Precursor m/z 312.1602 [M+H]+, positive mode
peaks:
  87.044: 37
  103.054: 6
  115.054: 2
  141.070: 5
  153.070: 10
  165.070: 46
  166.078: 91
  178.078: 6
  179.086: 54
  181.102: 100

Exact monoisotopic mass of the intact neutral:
311.1521
Formula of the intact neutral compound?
C19H21NO3
Give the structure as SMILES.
O=C(NCCc1cccc(-c2ccccc2)c1)C1COCCO1
Instrument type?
Bruker timsTOF Pro 2
Energy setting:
40 eV
CCS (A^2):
174.0
